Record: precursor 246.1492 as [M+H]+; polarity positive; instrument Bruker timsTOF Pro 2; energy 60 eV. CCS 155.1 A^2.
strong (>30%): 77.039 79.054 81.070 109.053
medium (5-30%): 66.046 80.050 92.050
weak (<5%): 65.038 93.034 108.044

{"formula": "C15H19NO2", "smiles": "CCOc1ccccc1NC(=O)C1CC=CCC1", "name": "N-(2-ethoxyphenyl)cyclohex-3-ene-1-carboxamide"}
